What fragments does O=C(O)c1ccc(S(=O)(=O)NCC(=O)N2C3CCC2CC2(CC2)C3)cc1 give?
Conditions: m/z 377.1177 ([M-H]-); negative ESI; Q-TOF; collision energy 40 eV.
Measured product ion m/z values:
strong (>30%): 141.0014 156.0124 213.0335 333.1273
weak (<5%): 63.9620 77.0385 92.0493 136.1129 139.9933 149.0717 170.0268 191.1197 257.0973
Collision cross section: 193.5
